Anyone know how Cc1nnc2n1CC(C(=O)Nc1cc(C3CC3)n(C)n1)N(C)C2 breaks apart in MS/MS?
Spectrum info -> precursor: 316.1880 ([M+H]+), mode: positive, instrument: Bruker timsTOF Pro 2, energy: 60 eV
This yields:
strong (over 30%): 80.050 [C5H6N+] 82.066 [C5H8N+] 84.056 [C3H6N3+] 96.056 [C4H6N3+] 97.064 110.072 [C5H8N3+] 138.104 [C7H12N3+] 148.088 [C8H10N3+] 150.104 [C8H12N3+] 151.099 [C7H11N4+] 174.103 [C10H12N3+]
medium (5 to 30%): 94.066 121.077 [C7H9N2+] 134.072 [C7H8N3+] 149.086 164.083 [C8H10N3O+]
